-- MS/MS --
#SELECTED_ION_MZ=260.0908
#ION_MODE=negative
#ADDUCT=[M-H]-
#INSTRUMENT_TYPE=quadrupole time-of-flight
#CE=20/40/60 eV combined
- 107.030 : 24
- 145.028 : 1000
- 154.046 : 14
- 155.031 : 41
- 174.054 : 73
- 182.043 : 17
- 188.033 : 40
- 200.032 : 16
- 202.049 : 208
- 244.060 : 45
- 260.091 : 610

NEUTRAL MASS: 261.0977
PRECURSOR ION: C12H13F3NO2-
FORMULA: C12H14F3NO2
GROUPS: amide, alcohol, benzene ring, trifluoromethyl
SMILES: CC(C)(O)CNC(=O)c1ccc(C(F)(F)F)cc1
NAME: N-(2-hydroxy-2-methylpropyl)-4-(trifluoromethyl)benzamide
